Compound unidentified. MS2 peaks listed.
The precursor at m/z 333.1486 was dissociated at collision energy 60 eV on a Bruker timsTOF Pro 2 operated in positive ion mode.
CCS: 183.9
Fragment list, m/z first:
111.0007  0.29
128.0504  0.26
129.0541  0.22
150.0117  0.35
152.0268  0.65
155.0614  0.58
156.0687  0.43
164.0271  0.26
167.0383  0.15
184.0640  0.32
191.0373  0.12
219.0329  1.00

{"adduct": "[M+H]+", "precursor_ion": "C17H22ClN4O+", "formula": "C17H21ClN4O", "rdbe": "9", "groups": "amide, secondary amine, benzene ring, piperidine, pyrazole, aryl chloride", "smiles": "C(=O)(c1cnn(-c2ccccc2Cl)c1C)N(C)C1CCNCC1", "name": "1-(2-chlorophenyl)-N,5-dimethyl-N-(piperidin-4-yl)-1H-pyrazole-4-carboxamide"}
